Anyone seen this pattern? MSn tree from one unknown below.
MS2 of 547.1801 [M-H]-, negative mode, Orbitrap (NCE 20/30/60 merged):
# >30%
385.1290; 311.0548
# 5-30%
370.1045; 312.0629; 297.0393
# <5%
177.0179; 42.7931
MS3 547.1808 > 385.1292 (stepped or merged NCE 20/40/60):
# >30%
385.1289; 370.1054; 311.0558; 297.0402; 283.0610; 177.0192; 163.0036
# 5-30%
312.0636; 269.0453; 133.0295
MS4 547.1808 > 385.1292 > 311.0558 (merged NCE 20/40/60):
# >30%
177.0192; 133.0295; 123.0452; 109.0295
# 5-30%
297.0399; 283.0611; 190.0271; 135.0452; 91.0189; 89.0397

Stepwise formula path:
C27H31O12- -(C6H10O5)-> C21H21O7- -(C4H10O)-> C17H11O6-
{"formula": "C27H32O12", "class": "Phenylpropanoids and polyketides / Flavonoids", "smiles": "COc1ccc(-c2oc3c(CCC(C)(C)O)c(OC4OC(CO)C(O)C(O)C4O)cc(O)c3c(=O)c2O)cc1", "name": "Maohuoside A"}
